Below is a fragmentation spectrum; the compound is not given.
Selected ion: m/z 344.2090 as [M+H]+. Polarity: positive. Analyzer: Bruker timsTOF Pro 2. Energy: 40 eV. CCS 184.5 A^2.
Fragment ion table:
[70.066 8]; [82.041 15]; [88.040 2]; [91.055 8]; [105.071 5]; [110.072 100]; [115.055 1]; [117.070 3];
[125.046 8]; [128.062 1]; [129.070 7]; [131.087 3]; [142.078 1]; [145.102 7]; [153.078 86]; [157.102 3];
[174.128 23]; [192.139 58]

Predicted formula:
C18H25N5O2
Which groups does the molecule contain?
alcohol, urea, benzene ring, piperidine
Compound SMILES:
CCn1ncnc1CNC(=O)N1CCC(c2ccccc2)C(CO)C1
